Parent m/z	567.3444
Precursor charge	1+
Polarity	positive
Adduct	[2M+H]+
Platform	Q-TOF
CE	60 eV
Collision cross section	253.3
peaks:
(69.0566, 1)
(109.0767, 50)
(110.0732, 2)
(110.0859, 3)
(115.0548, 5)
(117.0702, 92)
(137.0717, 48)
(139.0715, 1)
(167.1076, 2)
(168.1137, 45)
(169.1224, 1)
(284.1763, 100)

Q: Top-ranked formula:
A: C17H21N3O
Q: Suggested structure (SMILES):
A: Cc1n[nH]c(C)c1CC(=O)N(C)C1CCc2ccccc21
Q: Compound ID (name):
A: N-(2,3-dihydro-1H-inden-1-yl)-2-(3,5-dimethyl-1H-pyrazol-4-yl)-N-methylacetamide
